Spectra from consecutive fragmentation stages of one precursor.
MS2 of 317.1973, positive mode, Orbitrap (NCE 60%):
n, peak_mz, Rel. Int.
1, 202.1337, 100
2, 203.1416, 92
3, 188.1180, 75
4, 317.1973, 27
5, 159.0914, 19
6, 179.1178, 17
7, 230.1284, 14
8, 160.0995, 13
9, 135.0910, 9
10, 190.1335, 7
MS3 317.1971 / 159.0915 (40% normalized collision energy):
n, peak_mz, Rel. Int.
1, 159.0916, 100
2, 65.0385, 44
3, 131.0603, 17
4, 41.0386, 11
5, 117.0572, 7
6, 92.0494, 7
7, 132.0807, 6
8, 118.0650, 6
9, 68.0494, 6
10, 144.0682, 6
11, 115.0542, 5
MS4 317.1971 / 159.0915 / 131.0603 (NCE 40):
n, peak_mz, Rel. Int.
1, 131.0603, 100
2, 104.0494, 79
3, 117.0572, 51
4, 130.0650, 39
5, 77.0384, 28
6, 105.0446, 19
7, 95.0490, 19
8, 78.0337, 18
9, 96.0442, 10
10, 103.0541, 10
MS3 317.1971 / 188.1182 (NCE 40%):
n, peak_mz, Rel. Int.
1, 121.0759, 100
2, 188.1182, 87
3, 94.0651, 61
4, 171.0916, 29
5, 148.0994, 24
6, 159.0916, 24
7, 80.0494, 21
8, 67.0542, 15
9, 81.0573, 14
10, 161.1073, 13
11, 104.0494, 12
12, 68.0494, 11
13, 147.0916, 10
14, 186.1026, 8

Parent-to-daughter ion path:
C17H25N4O2+, minus C7H14N2O2 gives C10H11N2+, minus C2H4 gives C8H7N2+
C17H25N4O2+, minus C6H11NO2 gives C11H14N3+
{"adduct": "[M+H]+", "formula": "C17H24N4O2", "smiles": "CN(CC(=O)N1CCOCC1)c1nc(C2CC2)nc2c1CCC2"}
